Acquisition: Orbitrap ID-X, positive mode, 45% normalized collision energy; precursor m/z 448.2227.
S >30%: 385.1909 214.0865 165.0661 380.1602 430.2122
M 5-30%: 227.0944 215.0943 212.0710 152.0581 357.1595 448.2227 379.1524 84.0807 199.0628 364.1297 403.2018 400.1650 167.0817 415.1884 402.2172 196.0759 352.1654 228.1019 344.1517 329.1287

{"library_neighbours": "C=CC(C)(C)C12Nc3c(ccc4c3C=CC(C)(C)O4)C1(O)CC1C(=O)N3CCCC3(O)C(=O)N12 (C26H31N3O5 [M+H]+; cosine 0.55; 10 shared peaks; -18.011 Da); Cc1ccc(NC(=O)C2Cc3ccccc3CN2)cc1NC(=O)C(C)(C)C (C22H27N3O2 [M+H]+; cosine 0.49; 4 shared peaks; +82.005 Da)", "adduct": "[M+H]+", "neutral_mass": "447.2158", "candidate_formulas": "C26H29N3O4 (-0.9 ppm), C17H35ClFN3O7 (+1.5 ppm), C16H35FN3O8P (+1.9 ppm), C27H30FN3S (+2.2 ppm), C12H34N9O5PS (+2.9 ppm); 69 CHNOPSFCl formulas within 5 ppm", "formula": "C26H29N3O4", "class": "Benzopyrans / 1-benzopyrans", "groups": "lactam, alcohol, benzene ring, piperazine, pyrrolidine", "smiles": "O=C1N2CCCC23CC2C(C)(C)C4=Nc5c(ccc6c5C=CC(C)(C)O6)C4(O)CC12NC3=O", "name": "Taichunamide H"}
